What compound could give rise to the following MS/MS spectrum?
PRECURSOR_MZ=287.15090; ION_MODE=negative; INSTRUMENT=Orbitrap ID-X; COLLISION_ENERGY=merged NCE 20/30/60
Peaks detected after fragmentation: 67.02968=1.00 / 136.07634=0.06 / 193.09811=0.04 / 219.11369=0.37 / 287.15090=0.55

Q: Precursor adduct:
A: [M-H]-
Q: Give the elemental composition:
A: C15H20N4O2
Q: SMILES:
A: CCc1[nH]c(=O)c(C(=O)N(C)CCn2cccn2)cc1C
